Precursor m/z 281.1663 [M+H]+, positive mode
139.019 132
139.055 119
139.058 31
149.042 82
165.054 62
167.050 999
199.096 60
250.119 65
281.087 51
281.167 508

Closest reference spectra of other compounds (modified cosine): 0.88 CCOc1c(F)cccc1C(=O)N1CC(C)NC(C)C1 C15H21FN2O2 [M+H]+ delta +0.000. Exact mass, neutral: 280.1587. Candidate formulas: C15H21FN2O2 (+1.1 ppm), C15H24N2OS (-6.8 ppm), C10H24N4O3S (+7.5 ppm); 13 CHNOPSFCl formulas within 10 ppm. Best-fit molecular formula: C15H21FN2O2. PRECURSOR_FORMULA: C15H22FN2O2+. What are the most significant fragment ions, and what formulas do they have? 167.050 C9H8FO2+, 149.042 C9H6FO+, 139.019 C7H4FO2+. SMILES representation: CCOc1c(F)cccc1C(=O)N1CCC(NC)CC1. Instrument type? Bruker timsTOF Pro 2. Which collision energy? 20 eV. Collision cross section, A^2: 160.0.
